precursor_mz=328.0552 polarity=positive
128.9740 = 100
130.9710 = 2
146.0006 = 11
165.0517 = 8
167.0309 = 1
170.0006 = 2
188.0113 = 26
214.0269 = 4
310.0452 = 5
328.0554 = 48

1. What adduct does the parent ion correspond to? [M+H]+
2. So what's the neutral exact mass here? 327.0474
3. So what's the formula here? C15H12ClF2NO3
4. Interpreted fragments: 310.0452 C15H11ClF2NO2+; 188.0113 C7H7ClNO3+; 165.0517 C10H7F2+; 146.0006 C5H5ClNO2+; 128.9740 C5H2ClO2+
5. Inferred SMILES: O=C(c1ccoc1Cl)N1CC(O)CC1c1ccc(F)c(F)c1
6. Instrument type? Bruker timsTOF Pro 2
7. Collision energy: 20 eV
8. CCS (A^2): 167.2
